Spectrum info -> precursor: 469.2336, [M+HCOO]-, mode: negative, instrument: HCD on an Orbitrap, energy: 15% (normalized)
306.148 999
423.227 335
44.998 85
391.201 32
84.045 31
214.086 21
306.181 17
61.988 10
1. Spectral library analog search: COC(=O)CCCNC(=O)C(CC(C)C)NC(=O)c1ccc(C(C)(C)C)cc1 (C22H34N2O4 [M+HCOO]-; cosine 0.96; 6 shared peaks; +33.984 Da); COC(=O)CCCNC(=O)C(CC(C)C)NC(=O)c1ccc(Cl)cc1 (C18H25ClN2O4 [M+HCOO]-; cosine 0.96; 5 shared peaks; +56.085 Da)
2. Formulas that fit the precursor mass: C21H36F3O3P (0.0 ppm), C20H32F4N2O3 (+1.2 ppm), C25H32N2O4 (-1.9 ppm), C18H37FN4O2S2 (+2.8 ppm), C18H29F5N6 (-4.7 ppm); 41 CHNOPSFCl formulas within 5 ppm
3. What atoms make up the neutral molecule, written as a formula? C25H32N2O4
4. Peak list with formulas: 423.227 C25H31N2O4-; 44.998 CHO2-
5. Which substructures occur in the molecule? ester; amide; methoxy; benzene ring
6. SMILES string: C(c1ccccc1)C(NC(=O)c1ccc(C(C)(C)C)cc1)C(=O)NCCCC(=O)OC
